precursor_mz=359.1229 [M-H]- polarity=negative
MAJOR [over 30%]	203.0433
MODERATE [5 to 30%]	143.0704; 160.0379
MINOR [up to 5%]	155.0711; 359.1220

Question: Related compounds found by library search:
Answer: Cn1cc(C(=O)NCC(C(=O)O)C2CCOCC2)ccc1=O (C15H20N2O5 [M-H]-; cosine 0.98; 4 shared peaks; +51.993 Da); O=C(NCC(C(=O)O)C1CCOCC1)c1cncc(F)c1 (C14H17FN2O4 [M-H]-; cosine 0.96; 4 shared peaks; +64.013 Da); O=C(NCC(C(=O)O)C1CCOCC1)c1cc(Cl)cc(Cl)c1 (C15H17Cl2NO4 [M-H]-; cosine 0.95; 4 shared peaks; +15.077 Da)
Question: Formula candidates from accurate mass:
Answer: C16H19F3N2O4 (+1.3 ppm), C22H20N2OS (+1.5 ppm), C14H27ClF2N2S2 (+8.2 ppm), C19H16N6O2 (-9.2 ppm); 96 CHNOPSFCl formulas within 10 ppm
Question: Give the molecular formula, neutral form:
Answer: C16H19F3N2O4
Question: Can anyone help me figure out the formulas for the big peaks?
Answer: 203.0433 C8H6F3N2O-; 160.0379 C7H5F3N-; 155.0711 C8H11O3-; 143.0704 C7H11O3-
Question: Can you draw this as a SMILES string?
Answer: Cc1nc(C(F)(F)F)ccc1C(=O)NCC(C(=O)O)C1CCOCC1
Question: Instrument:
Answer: Bruker timsTOF Pro 2
Question: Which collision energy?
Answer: 40 eV
Question: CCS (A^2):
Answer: 184.4
